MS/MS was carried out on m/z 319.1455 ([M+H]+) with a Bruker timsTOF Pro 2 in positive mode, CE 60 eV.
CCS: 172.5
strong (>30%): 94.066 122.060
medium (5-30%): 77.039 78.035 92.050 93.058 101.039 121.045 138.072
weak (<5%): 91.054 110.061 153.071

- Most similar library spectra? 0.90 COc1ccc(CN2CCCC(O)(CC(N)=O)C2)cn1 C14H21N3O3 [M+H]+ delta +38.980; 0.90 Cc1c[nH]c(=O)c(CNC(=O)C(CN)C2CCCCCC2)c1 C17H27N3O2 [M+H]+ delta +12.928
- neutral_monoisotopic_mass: 318.1380
- Elemental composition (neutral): C17H19FN2O3
- Fragment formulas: 122.060 C7H8NO+; 121.045 C8H6F+; 101.039 C8H5+; 94.066 C6H8N+; 93.058 C6H7N+
- Are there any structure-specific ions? 77.039 = phenyl
- Can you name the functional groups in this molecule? amide, methoxy, benzene ring, pyridine, aryl fluoride
- Proposed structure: COC(C)(C(=O)NCc1ccc(C)[nH]c1=O)c1ccccc1F
